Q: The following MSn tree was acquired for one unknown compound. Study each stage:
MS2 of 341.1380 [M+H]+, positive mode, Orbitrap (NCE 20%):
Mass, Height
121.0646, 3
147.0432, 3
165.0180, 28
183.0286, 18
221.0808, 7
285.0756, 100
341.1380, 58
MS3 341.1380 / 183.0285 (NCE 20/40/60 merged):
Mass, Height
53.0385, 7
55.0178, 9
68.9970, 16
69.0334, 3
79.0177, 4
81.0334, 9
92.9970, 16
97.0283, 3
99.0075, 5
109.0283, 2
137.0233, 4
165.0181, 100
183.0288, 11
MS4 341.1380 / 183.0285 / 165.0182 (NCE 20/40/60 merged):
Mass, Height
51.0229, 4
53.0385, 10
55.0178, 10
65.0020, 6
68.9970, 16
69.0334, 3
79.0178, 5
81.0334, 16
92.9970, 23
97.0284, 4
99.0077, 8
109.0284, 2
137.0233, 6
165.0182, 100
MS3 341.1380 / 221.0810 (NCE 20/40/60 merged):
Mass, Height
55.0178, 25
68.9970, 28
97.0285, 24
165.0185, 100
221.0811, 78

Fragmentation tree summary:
C20H21O5+, minus C8H8O gives C12H13O4+
formula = C20H20O5
class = Phenylpropanoids and polyketides / Flavonoids
smiles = CC(C)=CCc1c(O)cc(O)c2c1OC(c1ccc(O)cc1)CC2=O
name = 8-Prenylnaringenin
reported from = Humulus lupulus, Sophora tomentosa, Sophora flavescens, among others
